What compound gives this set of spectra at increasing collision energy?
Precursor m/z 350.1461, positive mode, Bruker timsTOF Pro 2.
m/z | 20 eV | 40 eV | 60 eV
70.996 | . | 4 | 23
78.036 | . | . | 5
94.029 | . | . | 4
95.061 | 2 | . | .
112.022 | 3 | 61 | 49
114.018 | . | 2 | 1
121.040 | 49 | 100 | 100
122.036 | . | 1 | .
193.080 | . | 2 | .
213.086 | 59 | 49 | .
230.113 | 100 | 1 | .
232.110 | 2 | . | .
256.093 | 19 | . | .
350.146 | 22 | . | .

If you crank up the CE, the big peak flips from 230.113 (C10H17FN3S+) to 121.040 (C6H5N2O+).
1. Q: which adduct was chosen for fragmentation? [M+H]+
2. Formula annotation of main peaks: 256.093 C11H15FN3OS+; 230.113 C10H17FN3S+; 213.086 C10H14FN2S+; 121.040 C6H5N2O+
3. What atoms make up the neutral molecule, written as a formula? C16H20FN5OS
4. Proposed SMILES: Cc1nc(CN2CC(F)CC2CNC(=O)Nc2cccnc2)cs1
